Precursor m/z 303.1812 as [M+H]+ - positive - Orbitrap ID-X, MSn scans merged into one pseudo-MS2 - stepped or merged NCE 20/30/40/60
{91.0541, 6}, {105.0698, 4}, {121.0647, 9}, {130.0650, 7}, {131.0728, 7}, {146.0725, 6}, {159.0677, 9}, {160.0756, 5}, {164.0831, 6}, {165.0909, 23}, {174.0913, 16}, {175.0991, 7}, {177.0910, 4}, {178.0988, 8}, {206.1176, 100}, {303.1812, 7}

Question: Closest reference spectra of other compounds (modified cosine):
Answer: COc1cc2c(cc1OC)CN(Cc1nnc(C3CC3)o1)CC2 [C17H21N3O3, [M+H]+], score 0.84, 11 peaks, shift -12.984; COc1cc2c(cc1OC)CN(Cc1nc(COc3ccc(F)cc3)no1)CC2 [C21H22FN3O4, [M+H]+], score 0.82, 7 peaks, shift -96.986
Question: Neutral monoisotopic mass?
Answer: 302.1743
Question: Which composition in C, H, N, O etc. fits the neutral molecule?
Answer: C16H22N4O2
Question: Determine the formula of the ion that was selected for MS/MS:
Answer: C16H23N4O2+
Question: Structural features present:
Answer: methoxy; tertiary amine; benzene ring
Question: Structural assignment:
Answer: COc1cc2c(cc1OC)CN(Cc1nnc(C)n1C)CC2
